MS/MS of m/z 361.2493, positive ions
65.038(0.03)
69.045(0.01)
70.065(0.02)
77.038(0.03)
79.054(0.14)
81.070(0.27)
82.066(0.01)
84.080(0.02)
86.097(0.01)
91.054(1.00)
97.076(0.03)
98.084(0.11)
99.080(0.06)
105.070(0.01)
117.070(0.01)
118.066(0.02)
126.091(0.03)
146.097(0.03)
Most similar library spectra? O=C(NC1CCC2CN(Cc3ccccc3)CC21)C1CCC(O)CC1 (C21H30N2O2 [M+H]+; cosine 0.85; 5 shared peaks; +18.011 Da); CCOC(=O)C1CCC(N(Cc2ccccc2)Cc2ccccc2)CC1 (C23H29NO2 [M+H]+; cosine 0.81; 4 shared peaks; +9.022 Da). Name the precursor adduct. [M+H]+. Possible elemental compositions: C14H32N8OS (+0.1 ppm), C21H32N2O3 (+2.0 ppm), C16H30F2N6O (-8.0 ppm); 21 CHNOPSFCl formulas within 10 ppm. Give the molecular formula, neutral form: C21H32N2O3. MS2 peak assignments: 91.054 C7H7+; 81.070 C6H9+; 79.054 C6H7+. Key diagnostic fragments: 91.054 = benzyl/tropylium; 77.038 = phenyl. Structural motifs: amide, tertiary amine, benzene ring. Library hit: 1-(4-benzyl-1,4-diazepan-1-yl)-2-[(oxan-2-yl)methoxy]propan-1-one. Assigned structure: CC(OCC1CCCCO1)C(=O)N1CCCN(Cc2ccccc2)CC1. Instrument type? Bruker timsTOF Pro 2. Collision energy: 60 eV. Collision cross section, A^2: 181.8.
